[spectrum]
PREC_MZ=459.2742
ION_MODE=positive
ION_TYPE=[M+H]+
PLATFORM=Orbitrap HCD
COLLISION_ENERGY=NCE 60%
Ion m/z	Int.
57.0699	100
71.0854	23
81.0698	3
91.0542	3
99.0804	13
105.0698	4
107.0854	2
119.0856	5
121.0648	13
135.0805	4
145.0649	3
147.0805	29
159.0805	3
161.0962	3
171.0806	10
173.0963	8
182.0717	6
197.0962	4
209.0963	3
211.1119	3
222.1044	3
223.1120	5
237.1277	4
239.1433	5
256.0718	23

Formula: C27H38O6
Fragments: 147.0805 C10H11O+; 71.0854 C5H11+; 57.0699 C4H9+
